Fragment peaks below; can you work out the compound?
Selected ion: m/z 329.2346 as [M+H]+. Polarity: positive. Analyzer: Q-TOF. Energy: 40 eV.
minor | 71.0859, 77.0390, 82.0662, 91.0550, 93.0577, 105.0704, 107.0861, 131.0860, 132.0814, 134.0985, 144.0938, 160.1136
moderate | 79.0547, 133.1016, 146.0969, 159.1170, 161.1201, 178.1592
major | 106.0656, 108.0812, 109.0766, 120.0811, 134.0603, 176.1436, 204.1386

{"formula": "C19H28N4O", "smiles": "Cc1c(NCC(C)(C)C)cccc1C(=O)NCCc1cnn(C)c1"}
